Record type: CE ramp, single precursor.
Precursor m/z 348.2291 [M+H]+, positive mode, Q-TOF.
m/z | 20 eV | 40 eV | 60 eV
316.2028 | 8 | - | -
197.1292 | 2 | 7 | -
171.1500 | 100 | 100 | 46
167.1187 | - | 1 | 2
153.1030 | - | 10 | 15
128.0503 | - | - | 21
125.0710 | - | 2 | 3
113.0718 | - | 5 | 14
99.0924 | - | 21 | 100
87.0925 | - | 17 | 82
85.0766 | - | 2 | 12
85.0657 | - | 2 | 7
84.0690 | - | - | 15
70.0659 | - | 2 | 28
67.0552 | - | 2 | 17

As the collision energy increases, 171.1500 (C9H19N2O+) gives way to 99.0924 (C5H11N2+) as the dominant ion.
Fragment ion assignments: 171.1500 C9H19N2O+, 153.1030 C8H13N2O+, 128.0503 C9H6N+, 113.0718 C5H9N2O+, 99.0924 C5H11N2+, 87.0925 C4H11N2+, 85.0766 C4H9N2+, 84.0690 C4H8N2+. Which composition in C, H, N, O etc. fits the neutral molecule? C19H29N3O3. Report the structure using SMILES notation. COC(CNC(=O)N1CCN(C2CCOCC2)CC1)c1ccccc1.
